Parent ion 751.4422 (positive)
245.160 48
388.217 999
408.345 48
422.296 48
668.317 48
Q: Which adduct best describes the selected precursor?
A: [2M+Na]+
Q: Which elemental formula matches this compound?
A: C22H28N4O
Q: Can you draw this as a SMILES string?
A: CN(C)Cc1ccc(N2CCN(C(=O)c3cccc4c3CCC4)CC2)nc1
Q: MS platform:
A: Bruker timsTOF Pro 2
Q: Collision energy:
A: 20 eV
Q: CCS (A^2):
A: 284.2
